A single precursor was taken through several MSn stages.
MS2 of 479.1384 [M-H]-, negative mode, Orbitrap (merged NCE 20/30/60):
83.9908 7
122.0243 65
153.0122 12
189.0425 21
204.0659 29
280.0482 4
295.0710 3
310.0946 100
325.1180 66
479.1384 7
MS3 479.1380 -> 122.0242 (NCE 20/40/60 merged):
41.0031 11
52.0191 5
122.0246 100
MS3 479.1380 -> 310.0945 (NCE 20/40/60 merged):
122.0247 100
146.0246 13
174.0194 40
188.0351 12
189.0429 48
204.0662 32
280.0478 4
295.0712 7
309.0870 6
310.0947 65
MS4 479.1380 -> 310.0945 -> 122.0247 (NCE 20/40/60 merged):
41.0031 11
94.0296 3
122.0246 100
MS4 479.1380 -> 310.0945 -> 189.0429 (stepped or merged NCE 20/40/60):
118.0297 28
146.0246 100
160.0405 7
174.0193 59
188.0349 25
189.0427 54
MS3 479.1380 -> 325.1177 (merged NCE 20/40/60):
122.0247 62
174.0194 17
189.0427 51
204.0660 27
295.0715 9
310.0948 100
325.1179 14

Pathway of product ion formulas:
C24H23N4O5S- -(C7H9N2OS)-> C17H14N2O4- -(C7H7NO)-> C10H7NO3-
C24H23N4O5S- -(C6H6N2OS)-> C18H17N2O4-
Anyone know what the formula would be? C24H24N4O5S. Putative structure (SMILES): COc1cc(Oc2ccnc3cc(OC)c(OC)cc23)ccc1NC(=O)NC(C)c1nccs1.
